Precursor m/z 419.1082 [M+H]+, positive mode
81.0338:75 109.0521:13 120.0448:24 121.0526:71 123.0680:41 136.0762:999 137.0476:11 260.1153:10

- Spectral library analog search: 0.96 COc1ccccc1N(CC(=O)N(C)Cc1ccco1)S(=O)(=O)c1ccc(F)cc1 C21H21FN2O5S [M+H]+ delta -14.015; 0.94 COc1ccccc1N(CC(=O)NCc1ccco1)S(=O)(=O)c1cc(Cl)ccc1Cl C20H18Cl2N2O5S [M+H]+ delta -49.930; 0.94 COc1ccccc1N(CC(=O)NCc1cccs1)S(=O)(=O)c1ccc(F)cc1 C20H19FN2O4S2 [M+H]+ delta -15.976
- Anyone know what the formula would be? C20H19FN2O5S
- Annotated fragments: 136.0762 C8H10NO+; 121.0526 C7H7NO+; 81.0338 C5H5O+
- Functional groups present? amide; methoxy; aniline nitrogen; sulfonamide; benzene ring; furan; aryl fluoride
- Predicted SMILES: COc1ccccc1N(CC(=O)NCc1ccco1)S(=O)(=O)c1ccc(F)cc1
- Which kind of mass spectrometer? Bruker timsTOF Pro 2
- Collision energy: 40 eV
- Collision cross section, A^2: 192.2
